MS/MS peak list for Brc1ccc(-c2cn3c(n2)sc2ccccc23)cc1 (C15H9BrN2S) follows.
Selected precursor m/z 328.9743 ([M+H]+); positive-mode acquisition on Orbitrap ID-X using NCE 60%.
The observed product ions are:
218.0842; 3 / 223.0453; 13 / 224.0532; 3 / 249.0482; 12 <C15H9N2S+> / 250.0560; 100 <C15H10N2S+> / 328.9742; 6 <C15H10BrN2S+>
